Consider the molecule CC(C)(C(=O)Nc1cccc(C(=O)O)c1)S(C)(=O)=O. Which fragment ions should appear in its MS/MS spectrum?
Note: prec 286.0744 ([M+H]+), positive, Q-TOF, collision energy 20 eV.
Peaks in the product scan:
120.0451:100%
178.0869:38%
188.0720:13%
189.0790:23%
206.0822:30%
207.0893:24%
268.0643:41%
286.0750:16%
